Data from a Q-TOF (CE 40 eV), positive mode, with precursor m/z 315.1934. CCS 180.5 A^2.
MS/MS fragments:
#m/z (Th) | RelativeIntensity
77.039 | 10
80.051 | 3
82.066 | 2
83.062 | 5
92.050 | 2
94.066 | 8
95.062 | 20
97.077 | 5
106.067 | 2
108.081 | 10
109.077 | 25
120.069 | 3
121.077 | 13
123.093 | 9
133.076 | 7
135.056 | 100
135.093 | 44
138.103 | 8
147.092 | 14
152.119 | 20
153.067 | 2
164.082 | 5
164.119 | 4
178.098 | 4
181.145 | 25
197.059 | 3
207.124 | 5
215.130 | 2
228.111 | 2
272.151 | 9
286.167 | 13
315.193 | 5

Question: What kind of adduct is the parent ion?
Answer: [M+NH4]+
Question: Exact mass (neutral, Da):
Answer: 297.1590
Question: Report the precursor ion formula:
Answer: C16H23N6O+
Question: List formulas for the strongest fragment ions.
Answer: 135.093 C8H11N2+; 135.056 C7H7N2O+; 109.077 C6H9N2+
Question: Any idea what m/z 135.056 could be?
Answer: C7H7N2O+
Question: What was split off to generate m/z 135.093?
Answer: C8H12N4O
Question: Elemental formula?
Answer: C16H19N5O
Question: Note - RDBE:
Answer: 10
Question: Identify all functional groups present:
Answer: amide, tertiary amine, pyridine, pyrrolidine
Question: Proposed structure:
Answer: CN1CCC(CNC(=O)c2cnccn2)C1c1cccnc1
Question: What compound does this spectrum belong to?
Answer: N-{[(2R,3S)-1-methyl-2-(pyridin-3-yl)pyrrolidin-3-yl]methyl}pyrazine-2-carboxamide
